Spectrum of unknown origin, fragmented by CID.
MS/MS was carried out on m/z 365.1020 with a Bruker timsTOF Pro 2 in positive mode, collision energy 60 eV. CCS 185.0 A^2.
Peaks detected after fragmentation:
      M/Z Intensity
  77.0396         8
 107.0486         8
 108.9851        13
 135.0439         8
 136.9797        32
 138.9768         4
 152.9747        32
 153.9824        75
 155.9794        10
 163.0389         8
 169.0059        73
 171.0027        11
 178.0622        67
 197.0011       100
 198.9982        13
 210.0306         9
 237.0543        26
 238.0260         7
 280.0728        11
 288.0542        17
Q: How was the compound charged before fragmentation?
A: [M+H]+
Q: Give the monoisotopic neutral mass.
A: 364.0938
Q: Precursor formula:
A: C16H18ClN4O4+
Q: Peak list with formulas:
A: 288.0542 C14H11ClN3O2+; 197.0011 C9H6ClO3+; 169.0059 C8H6ClO2+; 152.9747 C7H2ClO2+; 136.9797 C7H2ClO+; 108.9851 C6H2Cl+; 107.0486 C7H7O+; 77.0396 C6H5+
Q: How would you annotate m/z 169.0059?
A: C8H6ClO2+
Q: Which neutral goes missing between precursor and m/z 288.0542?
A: C2H7NO2
Q: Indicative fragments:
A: 77.0396 = phenyl
Q: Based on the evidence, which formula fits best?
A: C16H17ClN4O4
Q: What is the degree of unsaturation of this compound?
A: 10
Q: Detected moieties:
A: ester; amide; methoxy; benzene ring; pyrazole; aryl chloride
Q: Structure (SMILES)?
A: [nH]1nc(C(C)C)c(NC(=O)c2cc(C(=O)OC)ccc2Cl)c1C(N)=O
